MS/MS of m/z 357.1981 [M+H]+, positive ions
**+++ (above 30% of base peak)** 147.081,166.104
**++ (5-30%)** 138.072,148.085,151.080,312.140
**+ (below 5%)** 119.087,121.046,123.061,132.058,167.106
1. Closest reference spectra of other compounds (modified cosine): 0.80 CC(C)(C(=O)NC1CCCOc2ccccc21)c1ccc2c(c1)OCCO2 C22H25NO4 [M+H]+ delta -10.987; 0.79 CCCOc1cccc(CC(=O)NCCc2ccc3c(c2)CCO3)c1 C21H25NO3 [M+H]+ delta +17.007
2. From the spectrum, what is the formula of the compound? C21H25FN2O2
3. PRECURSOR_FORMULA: C21H26FN2O2+
4. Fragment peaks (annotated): 312.140 C19H19FNO2+; 166.104 C10H13FN+; 151.080 C9H10FN+; 138.072 C8H9FN+
5. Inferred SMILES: CN(C)CC(NC(=O)C1CCCc2c(O)cccc21)c1ccc(F)cc1
6. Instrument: Bruker timsTOF Pro 2
7. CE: 40 eV
8. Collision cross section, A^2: 185.0
